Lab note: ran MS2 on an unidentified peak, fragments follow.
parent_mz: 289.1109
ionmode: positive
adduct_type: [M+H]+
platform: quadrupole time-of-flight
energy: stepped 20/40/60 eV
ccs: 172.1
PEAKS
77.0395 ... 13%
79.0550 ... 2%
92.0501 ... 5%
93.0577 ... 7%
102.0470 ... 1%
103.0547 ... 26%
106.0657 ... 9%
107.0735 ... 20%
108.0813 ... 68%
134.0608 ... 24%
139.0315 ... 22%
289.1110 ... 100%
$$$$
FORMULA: C16H17ClN2O
SMILES: Cc1cnccc1CC(=O)NC(C)c1ccccc1Cl
